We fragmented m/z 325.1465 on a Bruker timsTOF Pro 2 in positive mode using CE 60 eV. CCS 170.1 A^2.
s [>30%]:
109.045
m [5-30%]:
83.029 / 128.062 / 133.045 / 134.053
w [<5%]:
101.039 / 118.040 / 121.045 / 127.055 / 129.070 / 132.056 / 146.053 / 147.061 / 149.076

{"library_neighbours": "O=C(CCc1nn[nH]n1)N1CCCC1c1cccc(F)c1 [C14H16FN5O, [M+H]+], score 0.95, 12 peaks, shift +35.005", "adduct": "[M+H]+", "candidate_formulas": "C18H17FN4O (+1.8 ppm), C14H23ClF2N2O2 (-7.4 ppm), C13H24O9 (-8.7 ppm), C11H22FN4O4P (+9.1 ppm); 45 CHNOPSFCl formulas within 10 ppm", "formula": "C18H17FN4O", "precursor_ion": "C18H18FN4O+", "fragments": "134.053 C9H7F+; 133.045 C9H6F+; 129.070 C10H9+; 127.055 C10H7+; 109.045 C7H6F+", "smiles": "CN(C(=O)c1nccn2ccnc12)C(c1ccc(F)cc1)C1CC1"}
